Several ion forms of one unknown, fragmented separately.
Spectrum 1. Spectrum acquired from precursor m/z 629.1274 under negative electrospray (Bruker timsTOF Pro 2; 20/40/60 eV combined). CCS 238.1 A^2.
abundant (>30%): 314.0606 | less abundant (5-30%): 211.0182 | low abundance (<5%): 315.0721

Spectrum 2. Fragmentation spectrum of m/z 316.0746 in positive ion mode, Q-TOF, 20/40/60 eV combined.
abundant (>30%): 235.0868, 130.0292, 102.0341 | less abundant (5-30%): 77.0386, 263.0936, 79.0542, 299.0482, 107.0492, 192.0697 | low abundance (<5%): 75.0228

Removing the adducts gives 315.0673 from 629.1274 as [2M-H]-, 315.0673 from 316.0746 as [M+H]+.
{"formula": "C15H13N3O3S", "fragments": "from the [2M-H]- precursor, 314.0606 C15H12N3O3S-, 211.0182 C8H7N2O3S-", "smiles": "Cc1ccc(NC(=O)c2cccc(C#N)c2)cc1S(N)(=O)=O", "name": "3-cyano-N-(4-methyl-3-sulfamoylphenyl)benzamide"}
